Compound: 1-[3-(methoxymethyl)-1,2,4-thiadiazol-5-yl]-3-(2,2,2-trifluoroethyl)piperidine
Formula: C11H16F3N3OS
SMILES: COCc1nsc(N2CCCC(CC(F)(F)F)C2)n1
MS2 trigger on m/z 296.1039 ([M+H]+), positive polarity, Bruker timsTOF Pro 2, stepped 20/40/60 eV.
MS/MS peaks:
71.990 0.298 | 85.993 0.039 | 117.051 0.041 | 138.053 0.065 | 166.084 0.462 | 191.080 0.037 | 198.056 0.174 | 224.059 0.535 | 226.056 0.032 | 264.078 1.000 | 296.104 0.921
Collision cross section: 158.4
